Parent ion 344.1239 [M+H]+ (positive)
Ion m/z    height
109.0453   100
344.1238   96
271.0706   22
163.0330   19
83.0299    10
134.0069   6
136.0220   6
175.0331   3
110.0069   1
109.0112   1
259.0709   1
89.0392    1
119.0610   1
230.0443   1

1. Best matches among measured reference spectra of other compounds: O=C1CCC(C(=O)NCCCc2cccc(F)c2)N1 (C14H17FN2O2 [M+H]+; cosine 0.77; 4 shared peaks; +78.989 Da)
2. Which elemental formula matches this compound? C18H18FN3OS
3. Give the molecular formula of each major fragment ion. 109.0453 C7H6F+
4. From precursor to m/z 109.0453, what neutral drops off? C11H13N3OS
5. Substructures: amide; benzene ring; thiophene; pyrazole; aryl fluoride
6. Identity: N-ethyl-N-[(3-fluorophenyl)methyl]-2-[3-(thiophen-3-yl)-1H-pyrazol-1-yl]acetamide
7. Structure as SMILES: CCN(Cc1cccc(F)c1)C(=O)Cn1ccc(-c2ccsc2)n1
8. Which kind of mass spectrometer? Bruker timsTOF Pro 2
9. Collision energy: 20/40/60 eV combined
10. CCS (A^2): 183.1
